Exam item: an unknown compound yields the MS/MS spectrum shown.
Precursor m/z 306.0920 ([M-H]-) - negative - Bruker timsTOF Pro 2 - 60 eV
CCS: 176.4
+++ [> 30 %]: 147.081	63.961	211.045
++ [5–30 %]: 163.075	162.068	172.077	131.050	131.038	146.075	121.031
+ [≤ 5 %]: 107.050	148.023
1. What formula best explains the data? C14H17N3O3S
2. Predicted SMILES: Cc1n[nH]cc1NS(=O)(=O)c1ccc2c(c1)CC(C)(C)O2
3. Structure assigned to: 2,2-dimethyl-N-(3-methyl-1H-pyrazol-4-yl)-2,3-dihydro-1-benzofuran-5-sulfonamide
